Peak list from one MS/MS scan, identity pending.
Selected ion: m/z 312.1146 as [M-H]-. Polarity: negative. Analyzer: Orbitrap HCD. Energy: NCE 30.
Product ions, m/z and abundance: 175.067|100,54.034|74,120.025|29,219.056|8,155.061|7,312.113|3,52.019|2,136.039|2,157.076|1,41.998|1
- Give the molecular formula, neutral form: C17H16FN3O2
- Enter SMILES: Cn1nc(-c2ccc(F)cc2)cc1C(=O)NCCc1ccoc1
